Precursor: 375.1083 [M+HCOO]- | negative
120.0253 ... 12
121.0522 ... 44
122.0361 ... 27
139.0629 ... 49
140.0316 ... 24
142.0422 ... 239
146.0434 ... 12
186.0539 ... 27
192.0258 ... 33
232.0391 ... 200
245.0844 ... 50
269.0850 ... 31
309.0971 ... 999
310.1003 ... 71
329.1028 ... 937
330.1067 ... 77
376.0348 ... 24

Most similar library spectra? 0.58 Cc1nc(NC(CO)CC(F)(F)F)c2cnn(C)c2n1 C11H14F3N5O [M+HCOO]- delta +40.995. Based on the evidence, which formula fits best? C14H14F4N4O. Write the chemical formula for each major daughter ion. 329.1028 C14H13F4N4O-; 309.0971 C14H12F3N4O-; 269.0850 C14H10FN4O-; 245.0844 C12H10FN4O-; 232.0391 C10H6F4NO-; 139.0629 C5H7N4O-; 121.0522 C5H5N4-. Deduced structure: Cn1cc(NC(=O)NC(CC(F)(F)F)c2ccc(F)cc2)cn1. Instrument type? Bruker timsTOF Pro 2. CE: 20 eV. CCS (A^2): 249.0.
